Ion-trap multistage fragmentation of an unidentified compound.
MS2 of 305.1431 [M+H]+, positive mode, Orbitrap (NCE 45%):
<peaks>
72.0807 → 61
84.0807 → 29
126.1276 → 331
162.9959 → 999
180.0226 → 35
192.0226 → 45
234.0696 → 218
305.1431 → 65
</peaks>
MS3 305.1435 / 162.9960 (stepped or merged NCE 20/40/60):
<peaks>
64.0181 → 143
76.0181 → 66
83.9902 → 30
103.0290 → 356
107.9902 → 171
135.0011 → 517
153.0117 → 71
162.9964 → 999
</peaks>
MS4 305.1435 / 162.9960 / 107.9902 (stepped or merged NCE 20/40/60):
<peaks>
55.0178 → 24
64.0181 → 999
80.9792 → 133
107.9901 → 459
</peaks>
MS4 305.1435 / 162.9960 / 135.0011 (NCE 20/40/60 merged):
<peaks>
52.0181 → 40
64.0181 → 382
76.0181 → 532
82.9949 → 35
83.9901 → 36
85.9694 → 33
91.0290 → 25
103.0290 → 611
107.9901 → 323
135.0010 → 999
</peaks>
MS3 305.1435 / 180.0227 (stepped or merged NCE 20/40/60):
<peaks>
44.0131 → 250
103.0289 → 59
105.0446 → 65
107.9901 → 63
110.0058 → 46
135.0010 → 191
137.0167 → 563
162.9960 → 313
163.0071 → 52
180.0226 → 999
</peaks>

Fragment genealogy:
C15H21N4OS+, minus C8H18N2 gives C7H3N2OS+, minus C2HNO gives C5H2NS+
C15H21N4OS+, minus C8H18N2 gives C7H3N2OS+, minus CO gives C6H3N2S+
C15H21N4OS+, minus C8H15N gives C7H6N3OS+
Q: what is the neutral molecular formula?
C15H20N4OS
Structural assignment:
O=C(NCCCCN1CCCC1)c1ccc2nsnc2c1
